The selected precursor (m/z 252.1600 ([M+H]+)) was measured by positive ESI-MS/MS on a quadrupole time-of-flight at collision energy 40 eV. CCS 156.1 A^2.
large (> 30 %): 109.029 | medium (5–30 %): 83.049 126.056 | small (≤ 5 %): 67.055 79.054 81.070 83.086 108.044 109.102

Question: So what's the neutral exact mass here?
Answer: 251.1521
Question: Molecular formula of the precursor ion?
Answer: C14H22NO3+
Question: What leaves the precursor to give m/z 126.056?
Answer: C8H14O
Question: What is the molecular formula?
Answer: C14H21NO3
Question: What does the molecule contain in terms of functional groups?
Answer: amide, furan
Question: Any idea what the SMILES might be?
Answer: CCC(NC(=O)c1ccc(C)o1)C1CCOCC1
Question: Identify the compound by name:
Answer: 5-methyl-N-[1-(oxan-4-yl)propyl]furan-2-carboxamide
